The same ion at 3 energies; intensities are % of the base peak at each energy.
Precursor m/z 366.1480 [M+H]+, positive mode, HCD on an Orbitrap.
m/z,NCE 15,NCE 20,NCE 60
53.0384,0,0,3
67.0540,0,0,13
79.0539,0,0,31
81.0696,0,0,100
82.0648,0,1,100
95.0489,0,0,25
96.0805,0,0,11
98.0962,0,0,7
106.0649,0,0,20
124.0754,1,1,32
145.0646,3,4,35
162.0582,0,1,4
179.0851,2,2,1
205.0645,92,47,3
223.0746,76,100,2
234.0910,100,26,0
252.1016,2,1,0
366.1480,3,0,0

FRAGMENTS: 205.0645 C7H13N2O3S+, 145.0646 C10H9O+, 124.0754 C7H10NO+, 106.0649 C7H8N+, 96.0805 C6H10N+, 95.0489 C6H7O+, 82.0648 C5H8N+, 81.0696 C6H9+
FORMULA: C17H23N3O4S
SMILES: Cc1oc2ccccc2c1CNC(=O)N1CCC(CS(N)(=O)=O)CC1
